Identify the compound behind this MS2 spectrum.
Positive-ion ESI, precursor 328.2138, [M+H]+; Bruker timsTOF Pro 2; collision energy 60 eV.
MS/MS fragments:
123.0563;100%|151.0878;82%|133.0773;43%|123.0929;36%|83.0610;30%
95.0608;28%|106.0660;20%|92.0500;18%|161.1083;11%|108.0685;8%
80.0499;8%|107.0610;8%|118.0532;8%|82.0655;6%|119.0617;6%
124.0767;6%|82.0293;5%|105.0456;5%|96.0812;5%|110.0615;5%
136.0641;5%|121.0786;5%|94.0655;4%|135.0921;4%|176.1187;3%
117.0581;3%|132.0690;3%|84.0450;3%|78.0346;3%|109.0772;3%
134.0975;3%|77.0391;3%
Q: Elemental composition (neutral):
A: C18H25N5O
Q: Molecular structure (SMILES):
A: N(C(=O)c1cn(C)nc1C(C)C)c1ccc(N2CCCCC2)cn1
Q: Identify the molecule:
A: 1-methyl-N-[5-(piperidin-1-yl)pyridin-2-yl]-3-(propan-2-yl)-1H-pyrazole-4-carboxamide
